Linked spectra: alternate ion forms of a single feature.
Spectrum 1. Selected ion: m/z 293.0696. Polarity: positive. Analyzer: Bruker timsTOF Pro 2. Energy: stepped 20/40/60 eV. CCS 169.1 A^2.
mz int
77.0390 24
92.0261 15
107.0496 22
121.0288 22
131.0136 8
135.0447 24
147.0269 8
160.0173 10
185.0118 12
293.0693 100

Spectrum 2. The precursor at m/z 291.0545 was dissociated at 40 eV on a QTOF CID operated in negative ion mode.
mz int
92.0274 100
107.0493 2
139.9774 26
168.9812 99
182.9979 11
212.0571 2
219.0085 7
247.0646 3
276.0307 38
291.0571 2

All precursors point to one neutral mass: 292.0623 from 293.0696 as [M+H]+, 292.0618 from 291.0545 as [M-H]-.
Q: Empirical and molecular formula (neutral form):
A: C14H13ClN2O3
Q: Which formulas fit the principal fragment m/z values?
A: from the [M-H]- precursor, 276.0307 C13H9ClN2O3-, 247.0646 C13H12ClN2O-, 182.9979 C7H4ClN2O2-, 168.9812 C6H2ClN2O2-, 139.9774 C5HClN2O-
Q: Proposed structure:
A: COc1cccc(C(=O)Nc2cc(Cl)c(=O)n(C)c2)c1
